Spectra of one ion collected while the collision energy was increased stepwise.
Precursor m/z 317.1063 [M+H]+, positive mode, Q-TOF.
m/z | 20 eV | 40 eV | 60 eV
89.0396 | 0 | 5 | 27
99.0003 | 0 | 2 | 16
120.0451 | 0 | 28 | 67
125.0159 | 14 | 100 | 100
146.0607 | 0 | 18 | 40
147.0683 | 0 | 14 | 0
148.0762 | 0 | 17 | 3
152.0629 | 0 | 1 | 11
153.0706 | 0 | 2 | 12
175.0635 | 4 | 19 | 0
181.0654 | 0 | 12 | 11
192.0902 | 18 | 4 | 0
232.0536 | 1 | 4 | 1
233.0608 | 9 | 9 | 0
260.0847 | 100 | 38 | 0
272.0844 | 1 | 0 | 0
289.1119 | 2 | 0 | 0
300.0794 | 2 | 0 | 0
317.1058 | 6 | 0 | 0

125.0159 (C7H6Cl+) becomes the base peak at high energy, while 260.0847 (C15H15ClNO+) holds that role at low energy.
- Which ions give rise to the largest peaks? 260.0847 C15H15ClNO+, 192.0902 C10H12N2O2+, 181.0654 C13H9O+, 153.0706 C12H9+, 152.0629 C12H8+, 148.0762 C9H10NO+, 146.0607 C9H8NO+, 125.0159 C7H6Cl+
- Write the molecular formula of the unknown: C17H17ClN2O2
- Canonical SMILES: O=C1NCCC1Nc1ccccc1OCc1cccc(Cl)c1
